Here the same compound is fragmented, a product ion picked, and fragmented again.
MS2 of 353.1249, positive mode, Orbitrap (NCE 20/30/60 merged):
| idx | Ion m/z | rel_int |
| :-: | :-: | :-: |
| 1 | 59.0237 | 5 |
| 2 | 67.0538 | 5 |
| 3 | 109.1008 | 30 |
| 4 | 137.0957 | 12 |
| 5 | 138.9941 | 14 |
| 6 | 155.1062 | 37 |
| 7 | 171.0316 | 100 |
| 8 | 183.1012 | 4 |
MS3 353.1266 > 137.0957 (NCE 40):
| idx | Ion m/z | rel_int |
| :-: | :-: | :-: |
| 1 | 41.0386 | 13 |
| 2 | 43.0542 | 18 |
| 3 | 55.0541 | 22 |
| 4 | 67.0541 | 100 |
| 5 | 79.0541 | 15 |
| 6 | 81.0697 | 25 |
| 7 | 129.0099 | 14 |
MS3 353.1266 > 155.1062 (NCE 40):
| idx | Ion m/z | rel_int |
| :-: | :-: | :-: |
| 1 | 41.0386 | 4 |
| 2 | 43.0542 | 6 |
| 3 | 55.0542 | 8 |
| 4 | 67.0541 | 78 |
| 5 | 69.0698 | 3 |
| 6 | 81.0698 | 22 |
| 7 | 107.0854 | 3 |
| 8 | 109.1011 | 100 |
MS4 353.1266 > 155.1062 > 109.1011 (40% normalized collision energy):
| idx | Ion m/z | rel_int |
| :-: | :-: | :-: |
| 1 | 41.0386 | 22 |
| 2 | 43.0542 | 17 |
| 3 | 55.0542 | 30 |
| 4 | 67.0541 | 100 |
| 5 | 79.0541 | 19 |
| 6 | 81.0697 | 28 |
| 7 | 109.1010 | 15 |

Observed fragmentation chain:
C17H22ClN2O4+ -(C8H9ClN2O3)-> C9H13O+
C17H22ClN2O4+ -(C8H7ClN2O2)-> C9H15O2+ -(CH2O2)-> C8H13+
ADDUCT: [M+H]+
FORMULA: C17H21ClN2O4
SMILES: CC1(C(=O)O)CCC(C(=O)NNC(=O)c2ccccc2Cl)C1(C)C
